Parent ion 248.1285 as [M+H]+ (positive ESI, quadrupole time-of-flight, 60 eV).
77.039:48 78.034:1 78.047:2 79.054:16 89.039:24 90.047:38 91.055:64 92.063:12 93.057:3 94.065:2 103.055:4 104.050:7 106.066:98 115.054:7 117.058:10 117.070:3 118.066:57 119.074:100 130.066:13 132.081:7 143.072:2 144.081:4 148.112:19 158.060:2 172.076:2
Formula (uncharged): C14H17NO3. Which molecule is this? 5-oxo-1-(4-propylphenyl)pyrrolidine-3-carboxylic acid. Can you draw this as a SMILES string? CCCc1ccc(N2CC(C(=O)O)CC2=O)cc1.
